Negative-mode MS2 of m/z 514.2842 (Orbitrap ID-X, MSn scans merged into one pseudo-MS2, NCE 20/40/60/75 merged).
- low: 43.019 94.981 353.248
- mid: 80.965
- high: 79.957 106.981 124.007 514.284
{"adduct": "[M-H]-", "formula": "C26H45NO7S", "fragments": "124.007 C2H6NO3S-, 106.981 C2H3O3S-, 80.965 HO3S-, 79.957 O3S-", "smiles": "CC(CCC(=O)NCCS(=O)(=O)O)C1CCC2C3C(O)CC4CC(O)CCC4(C)C3CC(O)C12C", "name": "Taurocholic acid"}
